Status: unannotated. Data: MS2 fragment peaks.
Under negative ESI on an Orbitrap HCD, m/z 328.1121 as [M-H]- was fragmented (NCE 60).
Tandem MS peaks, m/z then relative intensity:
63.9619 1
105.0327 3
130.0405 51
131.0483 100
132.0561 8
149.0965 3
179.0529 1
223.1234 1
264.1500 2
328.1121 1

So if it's [M-H]-, the molecule itself is 328.1121 + 1.0073 = 329.1194 Da.
Mass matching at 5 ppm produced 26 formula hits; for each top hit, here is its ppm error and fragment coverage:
C17H19N3O2S -1.3 ppm, 100%
C12H20ClN7S +1.3 ppm, 96%
C14H17F2N3O4 +2.0 ppm, 97%
C10H16FN9OS +3.4 ppm, 97%
C14H20FN3O3S -4.8 ppm, 99%
Best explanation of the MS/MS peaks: C17H19N3O2S (-1.3 ppm, RDBE 10).
Given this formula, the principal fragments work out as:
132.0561 C7H6N3-, loss of C10H12O2S
131.0483 C7H5N3-, loss of C10H13O2S
130.0405 C7H4N3-, loss of C10H14O2S
The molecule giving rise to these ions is Cc1cc(C)c(C)c(S(=O)(=O)Nc2ccn3nccc3c2)c1C (C17H19N3O2S).
